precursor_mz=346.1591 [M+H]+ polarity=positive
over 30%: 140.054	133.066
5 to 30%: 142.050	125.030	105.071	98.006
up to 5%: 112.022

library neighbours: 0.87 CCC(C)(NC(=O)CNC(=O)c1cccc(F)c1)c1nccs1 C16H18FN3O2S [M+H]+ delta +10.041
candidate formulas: C18H23N3O2S (+2.1 ppm), C15H27ClF3NS (+3.9 ppm), C12H23ClF3N5O (-7.2 ppm), C14H19N9S (+9.9 ppm); 59 CHNOPSFCl formulas within 10 ppm
formula: C18H23N3O2S
smiles: N(CC(=O)NC(C)(CC)c1nccs1)C(=O)c1cc(C)cc(C)c1
instrument: Bruker timsTOF Pro 2
collision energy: 40 eV
ccs: 184.7
